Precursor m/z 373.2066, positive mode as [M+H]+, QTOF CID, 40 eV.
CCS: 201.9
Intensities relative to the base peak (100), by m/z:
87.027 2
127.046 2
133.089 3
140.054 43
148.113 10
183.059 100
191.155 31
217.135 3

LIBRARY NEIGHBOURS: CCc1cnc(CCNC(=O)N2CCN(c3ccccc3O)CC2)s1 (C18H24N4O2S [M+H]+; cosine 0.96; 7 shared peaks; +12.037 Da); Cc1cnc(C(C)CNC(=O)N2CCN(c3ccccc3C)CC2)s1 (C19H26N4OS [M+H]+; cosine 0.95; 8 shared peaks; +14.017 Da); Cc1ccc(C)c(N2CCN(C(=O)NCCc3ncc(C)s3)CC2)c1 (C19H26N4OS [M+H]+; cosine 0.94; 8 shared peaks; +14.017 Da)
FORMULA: C20H28N4OS
SMILES: CCc1cnc(CCNC(=O)N2CCN(c3cccc(C)c3C)CC2)s1
NAME: 4-(2,3-dimethylphenyl)-N-[2-(5-ethyl-1,3-thiazol-2-yl)ethyl]piperazine-1-carboxamide
